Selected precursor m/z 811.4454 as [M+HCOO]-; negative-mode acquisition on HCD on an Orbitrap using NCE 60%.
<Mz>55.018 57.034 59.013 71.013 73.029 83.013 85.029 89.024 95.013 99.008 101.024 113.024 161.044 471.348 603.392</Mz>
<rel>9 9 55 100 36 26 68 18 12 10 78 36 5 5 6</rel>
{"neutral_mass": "766.4503", "precursor_ion": "C42H67O15-", "fragments": "113.024 C5H5O3-, 101.024 C4H5O3-, 89.024 C3H5O3-, 85.029 C4H5O2-, 83.013 C4H3O2-, 73.029 C3H5O2-, 71.013 C3H3O2-, 59.013 C2H3O2-", "diagnostic_ions": "113.024 = hexuronic-acid or hexose ring fragment, 59.013 = acetate or sugar cross-ring ion", "formula": "C41H66O13", "rdbe": "9", "class": "Lipids and lipid-like molecules / Prenol lipids", "np_class": "Terpenoids / Triterpenoids", "groups": "carboxylic acid, alcohol, glycoside", "smiles": "CC1CCC2(C(=O)O)CCC3(C)C(=CCC4C5(C)CCC(OC6OCC(O)C(O)C6OC6OC(CO)C(O)C(O)C6O)C(C)(C)C5CCC43C)C2C1(C)O", "name": "Ilexoside D"}
